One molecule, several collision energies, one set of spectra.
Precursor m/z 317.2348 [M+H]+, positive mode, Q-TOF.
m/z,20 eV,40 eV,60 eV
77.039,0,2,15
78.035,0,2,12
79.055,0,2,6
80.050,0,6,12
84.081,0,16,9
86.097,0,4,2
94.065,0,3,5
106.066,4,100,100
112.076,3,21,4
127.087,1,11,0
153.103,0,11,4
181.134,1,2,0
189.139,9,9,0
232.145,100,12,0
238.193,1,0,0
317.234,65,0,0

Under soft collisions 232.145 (C13H18N3O+) leads; under hard collisions 106.066 (C7H8N+) leads.
fragments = 232.145 C13H18N3O+, 153.103 C8H13N2O+, 127.087 C6H11N2O+, 112.076 C6H10NO+, 106.066 C7H8N+, 84.081 C5H10N+, 80.050 C5H6N+, 78.035 C5H4N+
formula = C18H28N4O
smiles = C=C(C)CN(C)C(=O)NC1CCN(C(C)c2ccncc2)CC1
